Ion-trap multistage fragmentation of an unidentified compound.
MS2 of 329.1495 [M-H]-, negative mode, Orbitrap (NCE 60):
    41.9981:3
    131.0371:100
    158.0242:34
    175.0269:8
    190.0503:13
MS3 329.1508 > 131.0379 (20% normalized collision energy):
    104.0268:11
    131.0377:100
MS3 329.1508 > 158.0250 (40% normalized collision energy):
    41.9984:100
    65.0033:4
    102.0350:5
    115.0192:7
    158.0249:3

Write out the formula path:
C18H21N2O4- -(C10H16NO3)-> C8H5NO-
C18H21N2O4- -(C9H17NO2)-> C9H4NO2-
Question: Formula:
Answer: C18H22N2O4
Question: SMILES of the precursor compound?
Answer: COC(=O)c1cc2cc(NC(=O)CCC3CCNCC3)ccc2o1
